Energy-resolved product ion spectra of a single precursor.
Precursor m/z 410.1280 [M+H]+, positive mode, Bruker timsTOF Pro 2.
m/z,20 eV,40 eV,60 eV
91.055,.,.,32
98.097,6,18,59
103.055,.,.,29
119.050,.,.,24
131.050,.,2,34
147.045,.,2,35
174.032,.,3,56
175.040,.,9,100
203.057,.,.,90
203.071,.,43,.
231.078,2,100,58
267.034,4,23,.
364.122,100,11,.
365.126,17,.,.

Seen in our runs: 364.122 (C18H22NO5S+) tops the low-energy scan, 175.040 (C10H7O3+) tops the high-energy scan.
What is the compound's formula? C19H23NO7S
Proposed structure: CCOC(=O)c1oc2ccc(S(=O)(=O)N3CCCCCC3C(=O)O)cc2c1C
